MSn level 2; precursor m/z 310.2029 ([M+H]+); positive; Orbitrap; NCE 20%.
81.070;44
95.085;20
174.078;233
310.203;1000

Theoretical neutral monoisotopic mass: 309.1953
Formula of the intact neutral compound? C18H23N5
What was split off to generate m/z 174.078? C10H16
In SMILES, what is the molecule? c1cnc(-c2ccnc(NC3CCC4CCCCC4C3)n2)cn1
